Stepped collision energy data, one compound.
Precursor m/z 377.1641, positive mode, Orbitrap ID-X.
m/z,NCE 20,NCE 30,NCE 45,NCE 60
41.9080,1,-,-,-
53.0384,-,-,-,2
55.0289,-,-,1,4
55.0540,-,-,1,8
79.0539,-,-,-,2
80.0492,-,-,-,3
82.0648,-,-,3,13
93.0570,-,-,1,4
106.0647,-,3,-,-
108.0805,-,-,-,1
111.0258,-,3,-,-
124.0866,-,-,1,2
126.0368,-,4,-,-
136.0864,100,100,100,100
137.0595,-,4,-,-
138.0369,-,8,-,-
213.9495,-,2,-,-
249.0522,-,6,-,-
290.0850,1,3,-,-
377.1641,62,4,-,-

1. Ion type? [M+H]+
2. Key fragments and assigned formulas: 136.0864 C7H10N3+
3. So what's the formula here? C16H18F2N8O
4. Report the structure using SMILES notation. O=C(Nc1cnn(Cc2nnc3n2CCCC3)c1)c1ccnn1CC(F)F
